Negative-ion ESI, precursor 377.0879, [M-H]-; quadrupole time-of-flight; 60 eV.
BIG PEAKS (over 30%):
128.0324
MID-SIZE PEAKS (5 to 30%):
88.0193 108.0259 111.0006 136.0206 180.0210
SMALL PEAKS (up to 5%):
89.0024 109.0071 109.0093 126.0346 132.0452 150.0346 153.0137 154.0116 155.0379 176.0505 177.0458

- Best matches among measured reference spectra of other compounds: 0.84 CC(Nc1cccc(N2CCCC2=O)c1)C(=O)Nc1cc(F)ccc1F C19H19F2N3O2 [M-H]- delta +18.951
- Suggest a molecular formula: C19H17ClF2N2O2
- Parent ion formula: C19H16ClF2N2O2-
- SMILES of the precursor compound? O=C(Nc1cc(F)ccc1F)C1CCCN(C(=O)c2ccc(Cl)cc2)C1
